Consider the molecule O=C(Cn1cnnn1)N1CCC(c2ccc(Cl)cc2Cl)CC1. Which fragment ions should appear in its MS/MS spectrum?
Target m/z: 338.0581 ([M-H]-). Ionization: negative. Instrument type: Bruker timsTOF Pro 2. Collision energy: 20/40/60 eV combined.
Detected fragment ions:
faint, ≤ 5 %: 144.961 [C6H3Cl2-], 283.041, 295.040
moderate, 5–30 %: 192.057, 310.055
intense, > 30 %: 228.035 [C11H12Cl2N-], 338.059 [C14H14Cl2N5O-]
CCS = 183.0
